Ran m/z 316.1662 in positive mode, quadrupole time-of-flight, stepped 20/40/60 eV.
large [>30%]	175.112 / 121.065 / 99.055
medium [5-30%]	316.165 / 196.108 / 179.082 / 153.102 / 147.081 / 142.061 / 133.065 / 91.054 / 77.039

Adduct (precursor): [M+H]+
Composition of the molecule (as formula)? C17H21N3O3
Enter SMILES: Cc1ccc(CNC(=O)NCc2ccon2)c(OCC2CC2)c1
